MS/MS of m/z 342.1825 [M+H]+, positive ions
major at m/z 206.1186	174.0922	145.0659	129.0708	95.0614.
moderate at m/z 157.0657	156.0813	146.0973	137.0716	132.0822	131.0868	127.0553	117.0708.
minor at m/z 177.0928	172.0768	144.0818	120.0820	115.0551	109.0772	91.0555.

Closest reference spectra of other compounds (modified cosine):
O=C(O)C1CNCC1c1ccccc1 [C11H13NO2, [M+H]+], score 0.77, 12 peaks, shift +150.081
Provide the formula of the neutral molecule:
C19H23N3O3
Structure, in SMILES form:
COC(=O)C1CN(C(=O)CCc2cnn(C)c2)CC1c1ccccc1
MS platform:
Bruker timsTOF Pro 2
CE:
40 eV
CCS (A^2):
180.8
